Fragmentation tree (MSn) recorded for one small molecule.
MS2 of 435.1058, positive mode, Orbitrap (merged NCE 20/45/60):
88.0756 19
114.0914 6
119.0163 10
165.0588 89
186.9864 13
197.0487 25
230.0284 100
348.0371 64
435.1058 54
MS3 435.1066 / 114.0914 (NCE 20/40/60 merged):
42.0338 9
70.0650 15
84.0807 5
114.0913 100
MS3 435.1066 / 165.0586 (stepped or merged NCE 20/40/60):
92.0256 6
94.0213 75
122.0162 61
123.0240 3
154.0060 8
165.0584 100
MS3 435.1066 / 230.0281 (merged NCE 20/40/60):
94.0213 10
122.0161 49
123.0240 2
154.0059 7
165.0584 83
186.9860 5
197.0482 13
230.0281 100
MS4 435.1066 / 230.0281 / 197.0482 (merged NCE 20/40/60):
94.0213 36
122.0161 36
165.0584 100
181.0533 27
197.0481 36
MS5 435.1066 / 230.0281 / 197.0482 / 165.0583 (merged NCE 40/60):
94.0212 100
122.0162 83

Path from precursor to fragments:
C17H24FN2O6S2+, minus C11H12FNO5S2 gives C6H12NO+
C17H24FN2O6S2+, minus C8H15NO3S gives C9H9FNO3S+, minus HS gives C9H8FNO3+, minus O2 gives C9H8FNO+
ADDUCT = [M+H]+
FORMULA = C17H23FN2O6S2
CLASS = Benzene and substituted derivatives / Benzoic acids and derivatives
SMILES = C(CNC(=O)c1cc(S(=O)(=O)C2CCS(=O)(=O)C2)ccc1F)N1CCOCC1
NAME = 5-[(1,1-dioxidotetrahydro-3-thienyl)sulfonyl]-2-fluoro-N-[2-(4-morpholinyl)ethyl]benzamide
